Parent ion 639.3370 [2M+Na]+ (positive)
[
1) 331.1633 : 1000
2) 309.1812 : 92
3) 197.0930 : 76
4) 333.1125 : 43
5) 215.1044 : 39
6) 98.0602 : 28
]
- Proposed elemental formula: C16H24N2O4
- Enter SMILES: O=C1CCC(=O)N1CCC(=O)N1CCOCC12CCCCC2
- Which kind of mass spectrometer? Bruker timsTOF Pro 2
- CE: stepped 20/40/60 eV
- CCS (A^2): 244.9
